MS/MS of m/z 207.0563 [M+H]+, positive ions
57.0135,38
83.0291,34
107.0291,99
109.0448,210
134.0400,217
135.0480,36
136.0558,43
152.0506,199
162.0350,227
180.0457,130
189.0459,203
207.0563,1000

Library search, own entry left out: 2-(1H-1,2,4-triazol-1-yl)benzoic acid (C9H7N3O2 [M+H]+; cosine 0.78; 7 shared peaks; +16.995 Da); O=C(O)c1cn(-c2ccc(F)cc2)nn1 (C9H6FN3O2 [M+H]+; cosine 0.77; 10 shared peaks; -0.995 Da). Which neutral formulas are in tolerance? C10H7FN2O2 (-0.6 ppm), C7H11ClF4 (+2.3 ppm), C12H11ClO (-4.0 ppm); 6 CHNOPSFCl formulas within 5 ppm. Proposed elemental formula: C10H7FN2O2. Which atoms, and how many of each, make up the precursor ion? C10H8FN2O2+. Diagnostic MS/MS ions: 109.0448 = fluorobenzyl. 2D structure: O=C(O)c1cc(F)ccc1-n1ccnc1. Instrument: Orbitrap ID-X, MSn scans merged into one pseudo-MS2. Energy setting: merged NCE 20/40/45/60.
